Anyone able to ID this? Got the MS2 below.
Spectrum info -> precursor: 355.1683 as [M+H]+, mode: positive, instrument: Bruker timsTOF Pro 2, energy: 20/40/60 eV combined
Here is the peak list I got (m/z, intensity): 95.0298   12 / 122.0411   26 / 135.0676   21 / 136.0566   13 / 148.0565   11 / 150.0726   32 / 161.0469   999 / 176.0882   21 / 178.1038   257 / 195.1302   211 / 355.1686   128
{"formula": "C18H19FN6O", "smiles": "O=C(Nc1nc2ccccn2n1)NC1CCCN(c2cccc(F)c2)C1", "name": "1-[1-(3-fluorophenyl)piperidin-3-yl]-3-{[1,2,4]triazolo[1,5-a]pyridin-2-yl}urea"}
